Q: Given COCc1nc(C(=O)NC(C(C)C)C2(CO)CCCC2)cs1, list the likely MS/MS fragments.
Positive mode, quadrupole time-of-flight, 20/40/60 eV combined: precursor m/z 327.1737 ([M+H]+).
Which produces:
79.0543;12,
81.0699;51,
95.0856;38,
137.1331;27,
141.0122;67,
156.0120;77,
173.0388;100,
327.1739;34
CCS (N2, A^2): 179.5
